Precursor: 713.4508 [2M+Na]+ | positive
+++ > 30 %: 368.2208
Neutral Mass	345.2304
Formula	C21H31NO3
Fragments	368.2208 C21H31NNaO3+
Instrument	Bruker timsTOF Pro 2
Collision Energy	60 eV
Ccs	273.6
